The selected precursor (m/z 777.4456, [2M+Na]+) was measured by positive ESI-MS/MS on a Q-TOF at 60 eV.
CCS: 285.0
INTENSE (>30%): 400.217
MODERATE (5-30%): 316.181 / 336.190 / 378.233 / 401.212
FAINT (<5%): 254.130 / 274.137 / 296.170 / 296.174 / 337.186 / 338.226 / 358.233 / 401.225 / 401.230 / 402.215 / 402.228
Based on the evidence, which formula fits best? C21H29F2N3O
Can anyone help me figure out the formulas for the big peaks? 400.217 C21H29F2N3NaO+
Which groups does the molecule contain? amide; benzene ring; pyrazole
Candidate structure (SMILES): n1(CC(C)C)cc(C(F)F)c(C(=O)Nc2c(C(C)C)cccc2C(C)C)n1
